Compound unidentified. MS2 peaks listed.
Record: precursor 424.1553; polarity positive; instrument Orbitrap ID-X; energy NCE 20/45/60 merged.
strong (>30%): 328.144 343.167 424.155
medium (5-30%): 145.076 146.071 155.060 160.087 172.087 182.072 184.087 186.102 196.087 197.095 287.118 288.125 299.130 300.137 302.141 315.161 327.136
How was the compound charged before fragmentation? [M+H]+
Identify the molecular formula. C20H21N7O2S
Compound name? VEGFR-2-IN-6
Structural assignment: Cc1ccc(Nc2nccc(N(C)c3ccc4c(C)[nH]nc4c3)n2)cc1S(N)(=O)=O
